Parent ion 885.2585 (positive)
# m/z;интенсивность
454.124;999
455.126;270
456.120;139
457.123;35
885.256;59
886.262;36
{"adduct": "[2M+Na]+", "formula": "C21H25N3O3S2", "precursor_ion": "C42H50N6NaO6S4+", "instrument": "Bruker timsTOF Pro 2", "collision_energy": "20 eV", "ccs": "279.5"}
